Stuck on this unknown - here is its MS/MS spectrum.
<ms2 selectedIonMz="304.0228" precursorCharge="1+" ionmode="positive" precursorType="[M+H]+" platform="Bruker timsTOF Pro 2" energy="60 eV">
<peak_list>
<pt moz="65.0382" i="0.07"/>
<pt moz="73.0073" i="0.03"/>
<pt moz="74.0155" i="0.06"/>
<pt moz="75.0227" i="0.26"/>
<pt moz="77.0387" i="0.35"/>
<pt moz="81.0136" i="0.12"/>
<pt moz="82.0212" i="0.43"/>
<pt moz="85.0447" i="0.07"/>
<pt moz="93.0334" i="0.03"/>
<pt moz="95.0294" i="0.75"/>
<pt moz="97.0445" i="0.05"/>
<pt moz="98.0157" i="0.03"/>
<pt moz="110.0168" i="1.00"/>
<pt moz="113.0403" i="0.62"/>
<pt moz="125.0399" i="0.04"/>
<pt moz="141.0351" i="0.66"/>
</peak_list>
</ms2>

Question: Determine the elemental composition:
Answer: C10H10FN3O3S2
Question: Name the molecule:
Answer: 2-fluoro-4-methoxy-N-(5-methyl-1,3,4-thiadiazol-2-yl)benzene-1-sulfonamide
Question: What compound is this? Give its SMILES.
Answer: c1cc(S(=O)(=O)Nc2nnc(C)s2)c(F)cc1OC
